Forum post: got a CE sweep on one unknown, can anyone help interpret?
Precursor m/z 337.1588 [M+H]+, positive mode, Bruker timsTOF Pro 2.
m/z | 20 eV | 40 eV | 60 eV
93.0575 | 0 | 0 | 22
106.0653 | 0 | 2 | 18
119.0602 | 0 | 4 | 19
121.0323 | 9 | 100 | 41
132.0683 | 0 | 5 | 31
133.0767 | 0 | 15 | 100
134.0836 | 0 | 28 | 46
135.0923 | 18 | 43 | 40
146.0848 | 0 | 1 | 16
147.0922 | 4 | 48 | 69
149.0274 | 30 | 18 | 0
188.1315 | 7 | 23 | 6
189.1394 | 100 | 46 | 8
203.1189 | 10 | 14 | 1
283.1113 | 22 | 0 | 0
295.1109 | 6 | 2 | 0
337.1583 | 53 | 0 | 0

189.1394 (C12H17N2+) is most intense at low collision energy but is overtaken by 133.0767 (C8H9N2+) at high collision energy.
Can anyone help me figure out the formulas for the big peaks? 283.1113 C13H19N2O3S+, 203.1189 C12H15N2O+, 189.1394 C12H17N2+, 188.1315 C12H16N2+, 149.0274 C5H9O3S+, 147.0922 C9H11N2+, 146.0848 C9H10N2+, 135.0923 C8H11N2+
Give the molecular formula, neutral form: C17H24N2O3S
Name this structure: 1-[4-(cyclopropylmethyl)-1,2,3,4-tetrahydroquinoxalin-1-yl]-4-methanesulfonylbutan-1-one
Compound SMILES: CS(=O)(=O)CCCC(=O)N1CCN(CC2CC2)c2ccccc21
